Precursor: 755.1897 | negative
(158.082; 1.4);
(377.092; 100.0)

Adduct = [2M-H]-
Formula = C18H19ClN2O5
Fragments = 377.092 C18H18ClN2O5-
Smiles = Clc1ccc(-c2nc(CC(=O)N(CC(=O)O)C3CCOCC3)co2)cc1
Instrument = Bruker timsTOF Pro 2
Collision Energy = 20 eV
Ccs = 265.3
